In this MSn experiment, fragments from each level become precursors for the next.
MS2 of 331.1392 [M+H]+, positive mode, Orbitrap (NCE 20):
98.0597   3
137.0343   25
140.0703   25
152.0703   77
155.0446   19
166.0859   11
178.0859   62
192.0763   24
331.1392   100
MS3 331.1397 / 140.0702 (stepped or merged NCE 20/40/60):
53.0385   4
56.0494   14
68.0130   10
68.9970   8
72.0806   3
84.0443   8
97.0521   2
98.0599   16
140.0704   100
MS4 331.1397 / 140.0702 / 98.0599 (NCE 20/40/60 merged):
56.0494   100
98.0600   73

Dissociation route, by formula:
C16H19N4O4+, minus C9H9N3O2 gives C7H10NO2+, minus C2H2O gives C5H8NO+
formula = C16H18N4O4
smiles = Cc1cc(OC2CN(C(=O)c3ccc(=O)n(C)n3)C2)cc(=O)n1C
